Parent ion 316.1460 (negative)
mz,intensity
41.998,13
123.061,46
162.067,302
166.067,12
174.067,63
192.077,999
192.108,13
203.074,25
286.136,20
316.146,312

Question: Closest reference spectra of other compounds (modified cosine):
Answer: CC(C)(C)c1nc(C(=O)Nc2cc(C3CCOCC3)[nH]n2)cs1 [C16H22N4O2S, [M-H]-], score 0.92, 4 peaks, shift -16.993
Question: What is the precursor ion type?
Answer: [M-H]-
Question: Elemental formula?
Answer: C17H20FN3O2
Question: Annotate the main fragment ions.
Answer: 192.077 C9H10N3O2-, 174.067 C9H8N3O-, 162.067 C8H8N3O-, 123.061 C8H8F-
Question: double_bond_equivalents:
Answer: 9
Question: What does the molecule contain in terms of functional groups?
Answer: amide; benzene ring; pyrazole; aryl fluoride
Question: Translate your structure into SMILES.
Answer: Cc1cc(C(=O)Nc2cc(C3CCOCC3)[nH]n2)cc(C)c1F
Question: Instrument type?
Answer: Orbitrap ID-X
Question: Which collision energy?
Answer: 45% (normalized)
